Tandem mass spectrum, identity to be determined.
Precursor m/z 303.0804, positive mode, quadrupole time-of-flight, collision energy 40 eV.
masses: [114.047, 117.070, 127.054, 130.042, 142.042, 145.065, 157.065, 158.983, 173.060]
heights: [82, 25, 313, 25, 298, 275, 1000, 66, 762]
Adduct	[M+H]+
Precursor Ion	C15H15N2O3S+
Fragments	157.065 C11H9O+, 145.065 C10H9O+, 142.042 C10H6O+, 127.054 C10H7+, 114.047 C9H6+
Formula	C15H14N2O3S
Groups	methoxy; benzene ring; imidazole
Smiles	c12ccccc1c(OC)ccc2S(=O)(=O)n1ccnc1C
